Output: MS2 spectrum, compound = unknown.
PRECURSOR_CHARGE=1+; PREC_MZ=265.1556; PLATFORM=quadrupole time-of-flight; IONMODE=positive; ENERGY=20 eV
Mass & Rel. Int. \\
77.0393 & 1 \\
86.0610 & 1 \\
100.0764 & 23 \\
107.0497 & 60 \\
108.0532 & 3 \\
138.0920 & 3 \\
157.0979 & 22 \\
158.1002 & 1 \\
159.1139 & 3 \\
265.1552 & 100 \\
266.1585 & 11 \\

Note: [M+H]+ assumed; M = 265.1556 - 1.0073 = 264.1483 Da.
Q: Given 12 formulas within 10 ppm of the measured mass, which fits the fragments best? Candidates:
C11H21FN2O4 -0.8 ppm, 40%
C14H20N2O3 +3.5 ppm, 90%
C8H21N6O2P +7.4 ppm, 41%
C11H24N2O3S -9.2 ppm, 40%
C7H17FN8O2 +9.4 ppm, 40%
Best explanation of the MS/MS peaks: C14H20N2O3 (+3.5 ppm, RDBE 6).
Explaining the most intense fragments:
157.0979 C7H13N2O2+, loss of C7H8O
107.0497 C7H7O+, loss of C7H14N2O2
100.0764 C5H10NO+, loss of C9H11NO2; methylene-morpholinium
Structural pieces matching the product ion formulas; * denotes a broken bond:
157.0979 *N(C)C(=O)C1CN(C)CCO1
107.0497 *Cc1cccc(O)c1
100.0764 *C1CN(C)CCO1
Match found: C14H20N2O3 / CN1CCOC(C(=O)N(C)Cc2cccc(O)c2)C1
